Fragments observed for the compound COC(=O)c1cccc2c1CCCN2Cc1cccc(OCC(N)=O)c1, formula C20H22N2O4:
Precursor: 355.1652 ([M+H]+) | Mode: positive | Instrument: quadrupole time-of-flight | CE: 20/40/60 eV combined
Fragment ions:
intense (> 30 %): [107.0494,164.0712,323.1393]
moderate (5–30 %): [77.0385,79.0542,130.0654,131.0730,132.0804,158.0606,159.0680,176.0707,190.0870,191.0939,248.1068,278.1180,355.1653]
Collision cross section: 182.7
